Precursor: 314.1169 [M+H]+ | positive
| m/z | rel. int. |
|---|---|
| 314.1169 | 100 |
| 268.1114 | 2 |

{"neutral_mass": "313.1096", "formula": "C13H19N3O4S", "groups": "carboxylic acid, sulfonamide, pyrrolidine, pyrazole", "smiles": "C1(C)(C(=O)O)CCCN1S(=O)(=O)c1cc(C2CC2)nn1C", "instrument": "Orbitrap ID-X", "collision_energy": "NCE 15%"}
